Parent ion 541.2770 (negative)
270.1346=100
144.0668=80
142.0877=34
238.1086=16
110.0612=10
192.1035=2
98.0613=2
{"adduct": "[2M-H]-", "formula": "C13H21NO5", "fragments": "270.1346 C13H20NO5-; 238.1086 C12H16NO4-; 144.0668 C6H10NO3-; 142.0877 C7H12NO2-; 110.0612 C6H8NO-", "smiles": "C(=O)(O)C1(O)CCN(C(=O)CC2(OC)CCC2)CC1", "instrument": "Bruker timsTOF Pro 2", "collision_energy": "60 eV", "ccs": "238.8"}
